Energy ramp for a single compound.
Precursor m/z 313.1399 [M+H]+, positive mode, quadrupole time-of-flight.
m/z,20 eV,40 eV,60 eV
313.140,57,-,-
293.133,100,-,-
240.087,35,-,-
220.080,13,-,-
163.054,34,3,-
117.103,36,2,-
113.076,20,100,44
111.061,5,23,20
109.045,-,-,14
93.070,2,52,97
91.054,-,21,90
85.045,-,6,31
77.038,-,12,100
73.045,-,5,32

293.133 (C12H22FN2O3S+) rules the low-energy spectrum, and 77.038 (C6H5+) rules the high-energy one.
Dominant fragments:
293.133 C12H22FN2O3S+; 240.087 C9H16F2NO2S+; 220.080 C9H15FNO2S+; 163.054 C5H11N2O2S+; 117.103 C5H13N2O+; 113.076 C7H10F+; 111.061 C7H8F+; 93.070 C7H9+
What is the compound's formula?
C12H22F2N2O3S
SMILES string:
CCNC(=O)C(C)NS(=O)(=O)CC1CCC(F)(F)CC1
